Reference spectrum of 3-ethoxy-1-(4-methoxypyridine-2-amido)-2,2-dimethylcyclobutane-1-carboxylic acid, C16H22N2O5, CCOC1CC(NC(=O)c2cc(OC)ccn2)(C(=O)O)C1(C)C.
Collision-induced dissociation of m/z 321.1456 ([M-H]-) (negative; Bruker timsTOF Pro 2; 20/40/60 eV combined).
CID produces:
|Product m/z|Relative|Annotation|
|---:|---:|---:|
|147.020|18|C7H3N2O2-|
|162.043|23|C8H6N2O2-|
|177.067|10|C9H9N2O2-|
|201.064|8||
|216.091|17|C12H12N2O2-|
|231.113|22|C13H15N2O2-|
|277.155|100|C15H21N2O3-|
|321.145|75|C16H21N2O5-|
Ion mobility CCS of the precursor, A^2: 186.4
